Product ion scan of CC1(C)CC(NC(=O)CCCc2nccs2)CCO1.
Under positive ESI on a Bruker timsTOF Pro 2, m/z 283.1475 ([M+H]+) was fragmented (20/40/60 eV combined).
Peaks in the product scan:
69.071 2
95.086 14
98.007 14
113.097 5
126.038 60
154.033 100
171.059 18
283.148 29
